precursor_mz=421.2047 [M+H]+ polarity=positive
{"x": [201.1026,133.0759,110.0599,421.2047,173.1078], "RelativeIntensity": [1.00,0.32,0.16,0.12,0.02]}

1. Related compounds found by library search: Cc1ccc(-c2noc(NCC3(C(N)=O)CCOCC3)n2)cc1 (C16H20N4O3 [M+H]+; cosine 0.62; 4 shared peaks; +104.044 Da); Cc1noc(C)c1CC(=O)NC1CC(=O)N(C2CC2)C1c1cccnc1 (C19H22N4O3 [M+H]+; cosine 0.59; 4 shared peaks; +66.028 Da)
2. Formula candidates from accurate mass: C18H31Cl2FN6 (+0.7 ppm), C17H25FN10S (+1.4 ppm), C24H25FN4O2 (+3.0 ppm), C16H29FN6O4S (+4.6 ppm); 62 CHNOPSFCl formulas within 5 ppm
3. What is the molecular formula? C24H25FN4O2
4. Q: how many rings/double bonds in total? 14
5. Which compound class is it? Organoheterocyclic compounds > Pyridopyrimidines
6. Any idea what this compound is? Ocaperidone
7. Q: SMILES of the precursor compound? Cc1nc2c(C)cccn2c(=O)c1CCN1CCC(c2noc3cc(F)ccc23)CC1
8. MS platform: Orbitrap ID-X
9. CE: NCE 20/30/60 merged
